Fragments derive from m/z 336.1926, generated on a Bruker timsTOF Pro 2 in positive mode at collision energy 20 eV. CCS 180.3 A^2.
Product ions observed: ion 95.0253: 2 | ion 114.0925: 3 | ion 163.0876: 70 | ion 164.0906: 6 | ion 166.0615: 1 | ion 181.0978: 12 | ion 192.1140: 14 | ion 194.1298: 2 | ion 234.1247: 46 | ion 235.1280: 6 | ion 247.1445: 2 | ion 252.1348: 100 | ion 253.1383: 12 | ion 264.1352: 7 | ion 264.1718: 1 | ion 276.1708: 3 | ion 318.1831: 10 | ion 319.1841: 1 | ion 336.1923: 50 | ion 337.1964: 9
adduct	[M+H]+
neutral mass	335.1845
formula	C17H25N3O4
neutral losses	H2O (water) to 318.1831; C2H4O2 (acetic acid) to 276.1708
smiles	C1(n2ccc(C(=O)N(CCC(=O)O)C3CCOCC3)n2)CCCC1
